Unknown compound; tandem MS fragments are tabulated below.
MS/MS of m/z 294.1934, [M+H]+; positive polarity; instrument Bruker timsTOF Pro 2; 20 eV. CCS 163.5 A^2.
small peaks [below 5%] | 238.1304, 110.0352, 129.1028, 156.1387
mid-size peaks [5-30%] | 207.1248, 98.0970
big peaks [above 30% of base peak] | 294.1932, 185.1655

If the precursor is [M+H]+, then M = 294.1934 - 1.0073 = 293.1861 Da.
Accurate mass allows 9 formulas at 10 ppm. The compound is C14H23N5O2 (+3.2 ppm, 6 rings plus double bonds).
Formulas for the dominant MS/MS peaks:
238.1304 C10H16N5O2+, loss of C4H8
207.1248 C10H15N4O+, loss of morpholine (C4H9NO)
185.1655 C10H21N2O+, loss of C4H3N3O
98.0970 C6H12N+, loss of C8H12N4O2
Rough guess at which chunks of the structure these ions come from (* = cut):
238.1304 *C(CN(*)C(=O)Cc1nc[nH]n1)N1CCOCC1
207.1248 *C1CN(C(=O)Cc2nc[nH]n2)CC1CC
185.1655 *N1CC(CC)C(N2CCOCC2)C1
98.0970 *C1CN(*)CC1CC
Spectrum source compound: CCC1CN(C(=O)Cc2nc[nH]n2)CC1N1CCOCC1, C14H23N5O2.
